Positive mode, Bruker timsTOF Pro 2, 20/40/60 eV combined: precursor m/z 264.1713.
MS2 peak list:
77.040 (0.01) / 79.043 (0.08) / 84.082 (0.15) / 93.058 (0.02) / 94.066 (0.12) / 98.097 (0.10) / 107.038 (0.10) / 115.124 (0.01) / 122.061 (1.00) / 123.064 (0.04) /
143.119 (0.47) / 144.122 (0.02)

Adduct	[M+H]+
Formula	C14H21N3O2
Name	2-ethyl-N-methyl-N-(2-oxoazepan-3-yl)-1H-pyrrole-3-carboxamide
Smiles	CCc1[nH]ccc1C(=O)N(C)C1CCCCNC1=O
